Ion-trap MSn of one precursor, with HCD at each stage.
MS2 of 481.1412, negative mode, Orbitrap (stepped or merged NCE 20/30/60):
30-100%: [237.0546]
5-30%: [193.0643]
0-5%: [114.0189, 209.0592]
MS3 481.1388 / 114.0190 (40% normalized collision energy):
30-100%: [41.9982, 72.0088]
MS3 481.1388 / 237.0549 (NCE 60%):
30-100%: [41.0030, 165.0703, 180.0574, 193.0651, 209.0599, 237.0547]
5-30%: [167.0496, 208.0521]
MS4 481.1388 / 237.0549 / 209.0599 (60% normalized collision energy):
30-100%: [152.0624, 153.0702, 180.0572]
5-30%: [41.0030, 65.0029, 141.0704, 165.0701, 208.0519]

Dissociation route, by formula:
C28H21N2O6-, minus C24H17NO3 gives C4H4NO3-
C28H21N2O6-, minus C13H12N2O3 gives C15H9O3-, minus CO gives C14H9O2-
ADDUCT	[M-H]-
FORMULA	C28H22N2O6
CLASS	Neoflavones
SMILES	O=C(COc1ccc2c(-c3ccccc3)cc(=O)oc2c1)NC(Cc1c[nH]c2ccccc12)C(=O)O
